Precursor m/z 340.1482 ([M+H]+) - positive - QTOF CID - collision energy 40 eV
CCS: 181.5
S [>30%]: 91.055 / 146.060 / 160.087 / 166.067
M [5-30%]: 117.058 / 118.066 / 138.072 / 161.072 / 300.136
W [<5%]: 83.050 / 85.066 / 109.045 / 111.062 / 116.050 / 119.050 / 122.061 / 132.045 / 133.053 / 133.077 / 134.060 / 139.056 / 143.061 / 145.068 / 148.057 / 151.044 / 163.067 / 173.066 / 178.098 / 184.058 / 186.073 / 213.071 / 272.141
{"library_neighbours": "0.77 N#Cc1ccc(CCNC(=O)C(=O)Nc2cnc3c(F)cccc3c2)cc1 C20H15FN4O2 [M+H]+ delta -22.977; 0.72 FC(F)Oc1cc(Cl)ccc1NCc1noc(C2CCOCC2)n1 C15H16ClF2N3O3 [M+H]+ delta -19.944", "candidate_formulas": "C16H19F2N3O3 (+4.4 ppm), C20H22NO2P (+6.2 ppm), C12H22FN3O7 (-9.6 ppm); 49 CHNOPSFCl formulas within 10 ppm", "formula": "C16H19F2N3O3", "precursor_ion": "C16H20F2N3O3+", "fragments": "160.087 C9H10N3+, 146.060 C9H8NO+, 118.066 C8H8N+", "groups": "aniline nitrogen; benzene ring", "smiles": "Cc1cccc(OC(F)F)c1NCc1noc(C2CCOCC2)n1"}
